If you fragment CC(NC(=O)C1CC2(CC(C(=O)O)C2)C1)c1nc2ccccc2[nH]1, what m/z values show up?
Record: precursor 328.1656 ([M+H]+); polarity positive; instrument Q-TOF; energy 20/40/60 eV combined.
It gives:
145.077:999[C9H9N2+] 328.166:547[C18H22N3O3+] 162.103:178[C9H12N3+] 92.050:126[C6H6N+] 93.070:107[C7H9+] 77.039:106[C6H5+] 91.054:102[C7H7+] 201.114:59 119.061:57[C7H7N2+] 172.088:45[C10H10N3+]
